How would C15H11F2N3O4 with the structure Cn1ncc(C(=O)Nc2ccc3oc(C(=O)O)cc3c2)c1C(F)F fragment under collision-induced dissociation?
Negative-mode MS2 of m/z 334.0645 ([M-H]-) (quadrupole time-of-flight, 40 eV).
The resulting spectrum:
mz,intensity
82.009,6
91.030,18
105.033,9
111.036,23
115.019,10
131.042,36
138.010,8
142.030,86
158.024,100
161.024,13
168.046,11
180.033,19
181.039,11
193.041,8
195.057,17
207.044,10
209.036,23
222.068,21
249.053,9
250.061,16
